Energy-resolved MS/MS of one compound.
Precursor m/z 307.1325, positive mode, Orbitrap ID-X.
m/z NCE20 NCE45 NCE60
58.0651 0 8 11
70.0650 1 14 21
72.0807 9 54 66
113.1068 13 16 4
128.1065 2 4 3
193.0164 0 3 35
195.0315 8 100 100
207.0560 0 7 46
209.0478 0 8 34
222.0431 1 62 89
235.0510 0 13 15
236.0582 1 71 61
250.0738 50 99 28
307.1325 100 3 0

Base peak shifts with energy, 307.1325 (C15H20ClN4O+) first, then 195.0315 (C9H8ClN2O+) at the top of the ramp.
- What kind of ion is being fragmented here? [M+H]+
- Composition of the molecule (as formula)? C15H19ClN4O
- Tentative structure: COc1cc2ncnc(N3CCCN(C)CC3)c2cc1Cl
